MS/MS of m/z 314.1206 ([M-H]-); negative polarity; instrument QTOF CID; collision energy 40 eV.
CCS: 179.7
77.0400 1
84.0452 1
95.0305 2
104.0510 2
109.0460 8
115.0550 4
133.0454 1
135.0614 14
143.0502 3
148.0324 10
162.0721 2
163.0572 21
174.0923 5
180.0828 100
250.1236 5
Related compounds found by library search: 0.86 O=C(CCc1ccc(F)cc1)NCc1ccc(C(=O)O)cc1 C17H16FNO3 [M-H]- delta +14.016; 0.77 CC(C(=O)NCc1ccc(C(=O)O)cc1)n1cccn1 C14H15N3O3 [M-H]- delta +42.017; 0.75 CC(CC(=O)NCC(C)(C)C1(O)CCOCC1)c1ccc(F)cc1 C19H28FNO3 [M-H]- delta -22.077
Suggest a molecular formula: C18H18FNO3
Main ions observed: 180.0828 C10H11FNO-; 163.0572 C10H8FO-; 148.0324 C9H5FO-; 135.0614 C9H8F-; 109.0460 C7H6F-
In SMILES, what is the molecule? c1ccc(F)cc1CC(C)C(=O)NCc1ccc(C(=O)O)cc1
